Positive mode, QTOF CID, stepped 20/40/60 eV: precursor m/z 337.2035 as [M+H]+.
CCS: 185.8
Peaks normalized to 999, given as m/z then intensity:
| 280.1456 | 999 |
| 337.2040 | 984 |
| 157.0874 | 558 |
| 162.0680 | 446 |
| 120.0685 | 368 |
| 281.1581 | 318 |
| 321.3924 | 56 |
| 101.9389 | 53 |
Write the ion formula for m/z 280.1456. C17H18N3O+
Proposed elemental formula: C20H24N4O
Which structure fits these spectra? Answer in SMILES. c1cc(C(=O)N2CCc3cccc(C)c32)cc(N2CCN(C)CC2)n1
